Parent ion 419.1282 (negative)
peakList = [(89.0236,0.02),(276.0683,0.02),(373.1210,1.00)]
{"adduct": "[M+HCOO]-", "candidate_formulas": "C19H22N2O4S (-0.1 ppm), C11H22Cl2F2N8 (-3.4 ppm), C16H29ClF2OS2 (-4.4 ppm), C16H20F6O3 (-4.5 ppm); 61 CHNOPSFCl formulas within 5 ppm", "formula": "C19H22N2O4S", "fragments": "373.1210 C19H21N2O4S-", "rdbe": "10", "name": "N-cyclopropyl-2-(4-{[(1-phenylethyl)amino]sulfonyl}phenoxy)acetamide", "smiles": "CC(NS(=O)(=O)c1ccc(OCC(=O)NC2CC2)cc1)c1ccccc1", "instrument": "Orbitrap ID-X", "collision_energy": "15% (normalized)"}
